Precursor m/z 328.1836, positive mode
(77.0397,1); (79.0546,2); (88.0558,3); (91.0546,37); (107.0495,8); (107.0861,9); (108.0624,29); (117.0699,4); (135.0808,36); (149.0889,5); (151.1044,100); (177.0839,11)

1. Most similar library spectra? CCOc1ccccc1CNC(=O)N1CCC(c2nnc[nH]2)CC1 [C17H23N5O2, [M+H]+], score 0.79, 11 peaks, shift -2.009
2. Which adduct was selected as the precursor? [M+H]+
3. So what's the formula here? C16H23F2N3O2
4. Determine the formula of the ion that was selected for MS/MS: C16H24F2N3O2+
5. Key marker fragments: 91.0546 = benzyl/tropylium
6. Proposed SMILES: CCOc1ccccc1CNC(=O)N1CCN(CC(F)F)CC1
7. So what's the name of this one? 4-(2,2-difluoroethyl)-N-[(2-ethoxyphenyl)methyl]piperazine-1-carboxamide
8. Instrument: Bruker timsTOF Pro 2
9. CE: 40 eV
10. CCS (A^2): 177.0
